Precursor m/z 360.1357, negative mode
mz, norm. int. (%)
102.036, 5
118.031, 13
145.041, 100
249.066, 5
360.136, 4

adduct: [M-H]-
formula: C21H19N3O3
precursor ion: C21H18N3O3-
rdbe: 14
name: N-{3,4-dihydrospiro[1-benzopyran-2,1'-cyclobutan]-4-yl}-4-oxo-3,4-dihydrophthalazine-1-carboxamide
smiles: O=C(NC1CC2(CCC2)Oc2ccccc21)c1n[nH]c(=O)c2ccccc12
instrument: Bruker timsTOF Pro 2
collision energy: 40 eV
ccs: 195.8
